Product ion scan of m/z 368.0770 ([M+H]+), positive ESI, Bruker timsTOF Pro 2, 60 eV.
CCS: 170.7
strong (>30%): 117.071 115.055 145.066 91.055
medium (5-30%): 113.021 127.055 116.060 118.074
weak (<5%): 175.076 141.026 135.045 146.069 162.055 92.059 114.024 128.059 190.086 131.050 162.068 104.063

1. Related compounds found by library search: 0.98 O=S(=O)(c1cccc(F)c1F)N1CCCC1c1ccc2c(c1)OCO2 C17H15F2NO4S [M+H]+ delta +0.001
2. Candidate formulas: C17H15F2NO4S (+2.0 ppm), C13H15F2NO9 (-4.8 ppm), C11H20ClF2NO6S (+8.0 ppm); 136 CHNOPSFCl formulas within 10 ppm
3. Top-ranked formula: C17H15F2NO4S
4. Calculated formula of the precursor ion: C17H16F2NO4S+
5. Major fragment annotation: 113.021 C6H3F2+
6. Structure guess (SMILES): O=S(=O)(c1cc(F)cc(F)c1)N1CCCC1c1ccc2c(c1)OCO2
